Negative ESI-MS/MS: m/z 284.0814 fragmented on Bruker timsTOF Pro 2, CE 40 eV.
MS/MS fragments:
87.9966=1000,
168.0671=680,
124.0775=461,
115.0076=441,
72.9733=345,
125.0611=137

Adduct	[M-H]-
Formula	C12H16ClN3O3
Groups	carboxylic acid, amide, pyrazole, aryl chloride
Smiles	Cn1ncc(Cl)c1C(=O)NC1CCC(C(=O)O)CC1
